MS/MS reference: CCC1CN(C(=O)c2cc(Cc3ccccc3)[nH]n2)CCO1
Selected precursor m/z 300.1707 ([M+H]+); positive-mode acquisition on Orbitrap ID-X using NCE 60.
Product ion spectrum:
mz,Abundance
51.0227,12.9
53.0019,14.2
79.0175,100.0
116.1067,3.8
125.0343,5.7
185.0713,6.5
203.0818,48.7
